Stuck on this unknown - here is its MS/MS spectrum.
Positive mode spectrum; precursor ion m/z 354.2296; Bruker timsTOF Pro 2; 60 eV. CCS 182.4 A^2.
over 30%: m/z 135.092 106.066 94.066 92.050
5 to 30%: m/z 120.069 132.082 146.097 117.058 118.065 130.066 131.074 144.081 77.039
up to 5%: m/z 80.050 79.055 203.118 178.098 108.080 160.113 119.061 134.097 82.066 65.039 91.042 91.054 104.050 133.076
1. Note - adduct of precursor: [M+H]+
2. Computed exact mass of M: 353.2216
3. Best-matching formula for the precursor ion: C20H28N5O+
4. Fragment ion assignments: 135.092 C8H11N2+; 120.069 C7H8N2+; 106.066 C7H8N+; 94.066 C6H8N+; 92.050 C6H6N+
5. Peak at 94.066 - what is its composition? C6H8N+
6. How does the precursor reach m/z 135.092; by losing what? C12H17N3O
7. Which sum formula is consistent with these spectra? C20H27N5O
8. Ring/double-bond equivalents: 10
9. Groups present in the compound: urea; pyridine; piperidine
10. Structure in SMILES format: N1(C(=O)NCc2cccc(N(C)C)n2)CCC(Cc2cccnc2)CC1
11. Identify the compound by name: N-{[6-(dimethylamino)pyridin-2-yl]methyl}-4-[(pyridin-3-yl)methyl]piperidine-1-carboxamide
